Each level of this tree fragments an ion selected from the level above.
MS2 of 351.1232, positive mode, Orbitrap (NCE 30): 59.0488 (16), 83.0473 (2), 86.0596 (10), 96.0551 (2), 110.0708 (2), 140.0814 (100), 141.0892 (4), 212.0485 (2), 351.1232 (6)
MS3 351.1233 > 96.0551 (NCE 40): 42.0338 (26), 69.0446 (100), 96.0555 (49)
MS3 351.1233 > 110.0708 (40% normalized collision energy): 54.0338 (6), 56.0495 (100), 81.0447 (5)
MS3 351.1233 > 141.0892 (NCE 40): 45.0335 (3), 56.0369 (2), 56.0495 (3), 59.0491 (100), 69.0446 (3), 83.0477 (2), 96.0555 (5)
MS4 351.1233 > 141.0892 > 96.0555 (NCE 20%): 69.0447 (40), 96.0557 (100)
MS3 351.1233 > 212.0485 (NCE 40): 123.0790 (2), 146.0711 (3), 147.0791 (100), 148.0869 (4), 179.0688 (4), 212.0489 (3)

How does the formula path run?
C14H19N6O3S+ -(C10H13N3O3S)-> C4H6N3+
C14H19N6O3S+ -(C9H11N3O3S)-> C5H8N3+
C14H19N6O3S+ -(C6H9N3O)-> C8H10N3O2S+
So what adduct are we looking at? [M+H]+. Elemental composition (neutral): C14H18N6O3S. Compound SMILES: COCCn1cc(NS(=O)(=O)c2cnc3c(c2)c(C)nn3C)cn1.
